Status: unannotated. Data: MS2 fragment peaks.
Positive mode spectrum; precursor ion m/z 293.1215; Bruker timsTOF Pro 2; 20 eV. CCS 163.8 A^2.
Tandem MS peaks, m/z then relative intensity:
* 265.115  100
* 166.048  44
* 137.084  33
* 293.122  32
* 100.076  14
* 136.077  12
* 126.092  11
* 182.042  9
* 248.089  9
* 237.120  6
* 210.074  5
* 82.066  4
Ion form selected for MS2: [M+H]+
What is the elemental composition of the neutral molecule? C14H14F2N4O
Assigned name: 1-{[1-(2,3-difluorophenyl)-1H-1,2,3-triazol-4-yl]methyl}piperidin-2-one
Enter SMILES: O=C1CCCCN1Cc1cn(-c2cccc(F)c2F)nn1
